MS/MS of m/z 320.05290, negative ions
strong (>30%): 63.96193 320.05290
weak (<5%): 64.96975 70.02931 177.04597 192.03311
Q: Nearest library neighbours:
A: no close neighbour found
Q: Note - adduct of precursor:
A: [M-H]-
Q: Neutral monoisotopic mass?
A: 321.0602
Q: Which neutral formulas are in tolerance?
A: C13H17ClFNO3S (0.0 ppm), C12H17FNO4PS (+0.6 ppm), C9H7F4N7O2 (+1.4 ppm), C13H11N3O7 (+1.5 ppm), C11H13F2N3O4S (+2.2 ppm); 39 CHNOPSFCl formulas within 5 ppm
Q: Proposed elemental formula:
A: C13H17ClFNO3S
Q: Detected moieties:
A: sulfonamide; benzene ring; aryl fluoride; aryl chloride
Q: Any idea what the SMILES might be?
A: O=S(=O)(Cc1ccc(F)c(Cl)c1)NC1CCCOCC1
Q: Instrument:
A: Orbitrap ID-X
Q: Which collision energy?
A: NCE 20/45/60 merged
